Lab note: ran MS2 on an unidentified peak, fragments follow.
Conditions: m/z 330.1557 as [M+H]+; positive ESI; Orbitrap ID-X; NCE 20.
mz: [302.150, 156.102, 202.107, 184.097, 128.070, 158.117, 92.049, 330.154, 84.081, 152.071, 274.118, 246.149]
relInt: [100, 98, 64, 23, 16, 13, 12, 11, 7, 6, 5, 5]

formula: C16H19N5O3
smiles: CCOC(=O)C1CCCN(C(=O)c2nnn(-c3ccccc3)n2)C1
